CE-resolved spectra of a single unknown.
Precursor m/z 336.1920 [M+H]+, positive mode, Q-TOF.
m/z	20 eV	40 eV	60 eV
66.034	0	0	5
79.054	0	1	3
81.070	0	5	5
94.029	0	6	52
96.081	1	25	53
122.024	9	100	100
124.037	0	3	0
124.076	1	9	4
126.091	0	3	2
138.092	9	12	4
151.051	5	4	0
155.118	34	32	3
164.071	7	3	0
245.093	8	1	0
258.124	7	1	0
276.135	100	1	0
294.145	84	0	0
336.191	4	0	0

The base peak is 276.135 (C14H18N3O3+) when the collision energy is low and 122.024 (C6H4NO2+) when it is high.
Question: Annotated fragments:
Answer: 294.145 C14H20N3O4+, 276.135 C14H18N3O3+, 155.118 C8H15N2O+, 138.092 C8H12NO+, 122.024 C6H4NO2+, 96.081 C6H10N+, 94.029 C5H4NO+
Question: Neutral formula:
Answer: C17H25N3O4
Question: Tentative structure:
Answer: CNC(=O)CC1(O)CCCN(C(=O)c2cccnc2OC(C)C)C1
Question: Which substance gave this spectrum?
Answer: 2-{3-hydroxy-1-[2-(propan-2-yloxy)pyridine-3-carbonyl]piperidin-3-yl}-N-methylacetamide
